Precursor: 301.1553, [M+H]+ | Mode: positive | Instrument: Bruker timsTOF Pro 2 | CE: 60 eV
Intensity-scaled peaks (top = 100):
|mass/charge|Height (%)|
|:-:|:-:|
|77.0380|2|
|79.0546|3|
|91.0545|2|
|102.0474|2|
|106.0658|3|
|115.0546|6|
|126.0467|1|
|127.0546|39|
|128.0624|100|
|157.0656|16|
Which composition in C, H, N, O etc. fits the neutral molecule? C17H20N2O3. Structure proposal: O=C(NCC1(O)CCC1)NC(c1ccccc1)c1ccco1.
